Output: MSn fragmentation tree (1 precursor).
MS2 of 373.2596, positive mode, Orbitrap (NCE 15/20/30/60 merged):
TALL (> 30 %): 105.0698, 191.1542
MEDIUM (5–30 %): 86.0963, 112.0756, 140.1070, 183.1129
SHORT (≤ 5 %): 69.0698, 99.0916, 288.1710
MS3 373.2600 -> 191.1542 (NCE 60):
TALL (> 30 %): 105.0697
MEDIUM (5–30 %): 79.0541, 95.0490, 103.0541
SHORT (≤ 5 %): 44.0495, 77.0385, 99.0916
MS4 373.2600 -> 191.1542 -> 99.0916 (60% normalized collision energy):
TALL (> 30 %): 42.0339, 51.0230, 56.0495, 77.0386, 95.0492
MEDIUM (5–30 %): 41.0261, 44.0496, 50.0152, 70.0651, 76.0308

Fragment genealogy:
C21H33N4O2+ -(C9H14N2O2)-> C12H19N2+ -(C7H8)-> C5H11N2+
adduct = [M+H]+
formula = C21H32N4O2
smiles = O=C(CCNC(=O)N1CCN(CCc2ccccc2)CC1)N1CCCCC1
